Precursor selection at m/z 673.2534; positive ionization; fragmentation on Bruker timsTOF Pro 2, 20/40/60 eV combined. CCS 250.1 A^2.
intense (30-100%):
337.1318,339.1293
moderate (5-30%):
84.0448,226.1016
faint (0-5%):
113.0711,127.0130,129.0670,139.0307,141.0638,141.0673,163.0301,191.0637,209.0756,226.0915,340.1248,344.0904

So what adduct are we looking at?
[2M+H]+
What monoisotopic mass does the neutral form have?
336.1241
State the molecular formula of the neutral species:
C17H21ClN2O3
Give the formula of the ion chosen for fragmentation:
C34H43Cl2N4O6+
Formula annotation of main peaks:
337.1318 C17H22ClN2O3+; 191.0637 C12H12Cl+; 141.0673 C6H9N2O2+; 129.0670 C5H9N2O2+; 84.0448 C4H6NO+
Structure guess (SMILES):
O=C1CCC(C(=O)NCC2(c3ccccc3Cl)CCOCC2)N1
Identify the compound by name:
N-{[4-(2-chlorophenyl)oxan-4-yl]methyl}-5-oxopyrrolidine-2-carboxamide
